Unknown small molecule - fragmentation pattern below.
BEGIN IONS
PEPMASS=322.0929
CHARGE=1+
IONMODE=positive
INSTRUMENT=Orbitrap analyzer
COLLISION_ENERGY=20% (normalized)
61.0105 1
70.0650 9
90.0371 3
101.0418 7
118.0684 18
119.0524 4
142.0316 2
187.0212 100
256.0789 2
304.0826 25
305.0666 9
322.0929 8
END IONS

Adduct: [M+H]+
Neutral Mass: 321.0857
Precursor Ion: C16H20NO2S2+
Fragments: 305.0666 C16H17O2S2+; 304.0826 C16H18NOS2+; 187.0212 C11H7OS+; 118.0684 C5H12NS+; 70.0650 C4H8N+
Neutral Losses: H3N (ammonia) to 305.0666; H2O (water) to 304.0826
Formula: C16H19NO2S2
Rdbe: 8
Groups: amide, alcohol, thioether, benzene ring, thiophene
Smiles: CSCCC(O)CNC(=O)c1ccc(-c2ccsc2)cc1
